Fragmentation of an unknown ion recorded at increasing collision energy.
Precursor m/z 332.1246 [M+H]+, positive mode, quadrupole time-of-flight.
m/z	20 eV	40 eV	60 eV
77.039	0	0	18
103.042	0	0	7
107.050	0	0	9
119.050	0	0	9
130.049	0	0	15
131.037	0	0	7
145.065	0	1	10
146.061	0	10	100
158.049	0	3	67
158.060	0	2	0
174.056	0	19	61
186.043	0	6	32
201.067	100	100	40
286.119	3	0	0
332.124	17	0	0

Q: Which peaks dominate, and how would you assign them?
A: 201.067 C11H9N2O2+, 186.043 C10H6N2O2+, 158.049 C9H6N2O+, 130.049 C5H8NO3+, 77.039 C6H5+
Q: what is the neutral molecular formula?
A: C16H17N3O5
Q: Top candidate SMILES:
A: COc1ccc(-c2n[nH]cc2C(=O)N2CCOC(C(=O)O)C2)cc1
